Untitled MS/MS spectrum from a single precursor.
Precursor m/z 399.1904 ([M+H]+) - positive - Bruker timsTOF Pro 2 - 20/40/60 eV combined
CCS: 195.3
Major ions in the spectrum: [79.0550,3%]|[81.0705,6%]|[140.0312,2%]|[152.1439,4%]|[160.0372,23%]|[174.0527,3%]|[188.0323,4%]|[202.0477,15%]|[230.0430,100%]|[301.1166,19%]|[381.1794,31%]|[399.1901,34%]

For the [M+H]+ case the neutral comes to 399.1904 - 1.0073 = 398.1831 Da.
Of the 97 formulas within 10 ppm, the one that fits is C20H25F3N2O3 (+3.5 ppm, RDBE 8).
Top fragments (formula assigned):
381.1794 C20H24F3N2O2+, loss of water (H2O)
301.1166 C14H16F3N2O2+, loss of C6H10O
230.0430 C10H7F3NO2+, loss of C10H19NO
202.0477 C9H7F3NO+, loss of C11H19NO2
160.0372 C7H5F3N+, loss of C13H21NO3
Parts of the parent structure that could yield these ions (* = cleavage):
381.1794 *C(C)(C)CN(CC1(*)CCCC1)C(=O)c1cc(NC(C)=O)cc(C(F)(F)F)c1
301.1166 *N(CC(*)(C)C)C(=O)c1cc(NC(C)=O)cc(C(F)(F)F)c1
230.0430 *C(=O)c1cc(NC(C)=O)cc(C(F)(F)F)c1
202.0477 *c1cc(NC(C)=O)cc(C(F)(F)F)c1
Best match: CC(=O)Nc1cc(C(=O)N2CC(C)(C)OC3(CCCC3)C2)cc(C(F)(F)F)c1 [C20H25F3N2O3]
